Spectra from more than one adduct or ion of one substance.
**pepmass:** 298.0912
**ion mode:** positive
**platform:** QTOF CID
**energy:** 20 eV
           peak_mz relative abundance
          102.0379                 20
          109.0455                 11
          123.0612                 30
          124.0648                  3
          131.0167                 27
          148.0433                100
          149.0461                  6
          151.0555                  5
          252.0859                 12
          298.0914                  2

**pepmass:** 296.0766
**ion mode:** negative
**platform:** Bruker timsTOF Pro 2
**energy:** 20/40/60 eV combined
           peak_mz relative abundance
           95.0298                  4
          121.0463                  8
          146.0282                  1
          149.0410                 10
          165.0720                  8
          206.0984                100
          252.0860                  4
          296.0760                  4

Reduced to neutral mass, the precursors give 297.0839 from 298.0912 as [M+H]+, 297.0839 from 296.0766 as [M-H]-.
{"formula": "C14H16FNO3S", "fragments": "from the [M+H]+ precursor, 252.0859 C13H15FNOS+; 148.0433 C5H10NO2S+; 123.0612 C8H8F+; 109.0455 C7H6F+; 102.0379 C4H8NS+", "smiles": "O=C(CCc1ccc(F)cc1)NC1(C(=O)O)CCSC1", "name": "3-[3-(4-fluorophenyl)propanamido]thiolane-3-carboxylic acid"}
